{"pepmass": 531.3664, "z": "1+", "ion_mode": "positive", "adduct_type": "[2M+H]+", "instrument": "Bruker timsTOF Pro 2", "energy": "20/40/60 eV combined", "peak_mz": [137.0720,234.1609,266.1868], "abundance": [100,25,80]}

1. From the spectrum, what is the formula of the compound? C14H23N3O2
2. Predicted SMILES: N1(C(=O)c2cn(C)nc2CC)CCC(C)(OC)CC1
